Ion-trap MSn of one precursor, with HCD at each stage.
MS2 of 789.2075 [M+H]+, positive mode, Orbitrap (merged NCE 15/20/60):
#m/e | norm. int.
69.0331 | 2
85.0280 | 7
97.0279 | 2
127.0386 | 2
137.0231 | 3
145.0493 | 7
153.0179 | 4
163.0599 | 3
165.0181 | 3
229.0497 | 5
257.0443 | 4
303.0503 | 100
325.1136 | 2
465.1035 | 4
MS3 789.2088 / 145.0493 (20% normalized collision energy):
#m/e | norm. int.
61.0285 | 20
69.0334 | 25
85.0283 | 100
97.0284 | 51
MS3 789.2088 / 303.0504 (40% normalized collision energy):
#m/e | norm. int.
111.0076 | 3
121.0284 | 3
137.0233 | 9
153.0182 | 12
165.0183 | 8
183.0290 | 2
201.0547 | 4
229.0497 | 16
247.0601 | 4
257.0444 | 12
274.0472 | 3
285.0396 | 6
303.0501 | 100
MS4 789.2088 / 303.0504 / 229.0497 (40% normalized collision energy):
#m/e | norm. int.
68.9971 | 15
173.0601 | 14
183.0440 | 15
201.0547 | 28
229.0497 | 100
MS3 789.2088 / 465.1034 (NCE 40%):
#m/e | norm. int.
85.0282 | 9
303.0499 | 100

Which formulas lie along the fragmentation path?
C33H41O22+, minus C27H32O18 gives C6H9O4+
C33H41O22+, minus C18H30O15 gives C15H11O7+
C33H41O22+, minus C12H20O10 gives C21H21O12+
Top-ranked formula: C33H40O22
From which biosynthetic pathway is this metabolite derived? Shikimates and Phenylpropanoids / Flavonoids
Resolved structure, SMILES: O=c1c(OC2OC(CO)C(O)C(O)C2OC2OC(CO)C(O)C(O)C2OC2OC(CO)C(O)C(O)C2O)c(-c2ccc(O)c(O)c2)oc2cc(O)cc(O)c12
In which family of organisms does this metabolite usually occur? Fabaceae
